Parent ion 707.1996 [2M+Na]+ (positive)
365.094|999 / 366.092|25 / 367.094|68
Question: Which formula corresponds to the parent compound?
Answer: C18H18N2O3S
Question: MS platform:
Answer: Bruker timsTOF Pro 2
Question: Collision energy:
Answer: 40 eV
Question: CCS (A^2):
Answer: 268.8
